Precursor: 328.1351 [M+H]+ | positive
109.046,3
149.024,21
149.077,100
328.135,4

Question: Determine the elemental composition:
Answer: C19H18FNO3
Question: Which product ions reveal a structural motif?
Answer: 109.046 = fluorobenzyl
Question: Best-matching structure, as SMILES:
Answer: CN(C(=O)c1cccc2c1OCO2)C(c1ccc(F)cc1)C1CC1
Question: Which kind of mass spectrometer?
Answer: Bruker timsTOF Pro 2
Question: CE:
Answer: 20 eV
Question: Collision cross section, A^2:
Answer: 252.6
